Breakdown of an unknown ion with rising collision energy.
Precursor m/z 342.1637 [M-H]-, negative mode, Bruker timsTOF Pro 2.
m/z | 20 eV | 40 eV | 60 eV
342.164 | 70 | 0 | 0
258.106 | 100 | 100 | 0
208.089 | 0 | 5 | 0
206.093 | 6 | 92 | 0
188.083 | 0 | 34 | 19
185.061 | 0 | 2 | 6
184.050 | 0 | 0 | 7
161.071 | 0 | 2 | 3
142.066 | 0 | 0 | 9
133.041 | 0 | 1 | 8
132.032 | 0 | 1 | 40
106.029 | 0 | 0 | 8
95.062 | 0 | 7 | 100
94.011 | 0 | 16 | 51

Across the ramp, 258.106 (C11H14F2N3O2-) is the base peak at the low end and 95.062 (C5H7N2-) at the high end.
{"fragments": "258.106 C11H14F2N3O2-, 206.093 C10H12N3O2-, 188.083 C10H10N3O-, 132.032 C7H4N2O-, 95.062 C5H7N2-, 94.011 C2H2F2NO-", "formula": "C16H23F2N3O3", "smiles": "Cc1nn(C)cc1C1OCCC1NC(=O)C(F)(F)C1(O)CCCC1"}
